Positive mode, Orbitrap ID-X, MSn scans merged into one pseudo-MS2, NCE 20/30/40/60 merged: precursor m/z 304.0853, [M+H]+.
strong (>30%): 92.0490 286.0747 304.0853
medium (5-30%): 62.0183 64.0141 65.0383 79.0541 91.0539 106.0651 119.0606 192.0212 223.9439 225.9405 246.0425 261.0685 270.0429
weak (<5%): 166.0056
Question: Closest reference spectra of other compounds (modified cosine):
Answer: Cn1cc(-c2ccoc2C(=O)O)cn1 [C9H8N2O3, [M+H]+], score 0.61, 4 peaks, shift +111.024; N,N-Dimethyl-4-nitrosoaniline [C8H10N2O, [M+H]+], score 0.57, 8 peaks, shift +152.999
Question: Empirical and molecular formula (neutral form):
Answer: C15H14ClN3O2
Question: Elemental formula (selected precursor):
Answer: C15H15ClN3O2+
Question: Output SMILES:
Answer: n1cnc(C2CC2)cc1C(=O)Nc1cc(Cl)ccc1OC
